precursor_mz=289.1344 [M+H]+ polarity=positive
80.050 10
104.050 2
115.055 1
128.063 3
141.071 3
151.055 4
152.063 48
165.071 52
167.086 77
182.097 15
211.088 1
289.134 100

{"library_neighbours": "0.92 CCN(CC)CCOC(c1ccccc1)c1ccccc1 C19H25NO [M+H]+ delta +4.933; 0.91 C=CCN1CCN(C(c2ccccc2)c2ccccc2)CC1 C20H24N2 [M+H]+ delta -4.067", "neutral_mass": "288.1263", "formula": "C19H16N2O", "smiles": "O=C(NC(c1ccccc1)c1ccccc1)c1ccncc1", "name": "N-(diphenylmethyl)pyridine-4-carboxamide", "instrument": "Bruker timsTOF Pro 2", "collision_energy": "20/40/60 eV combined", "ccs": "181.2"}
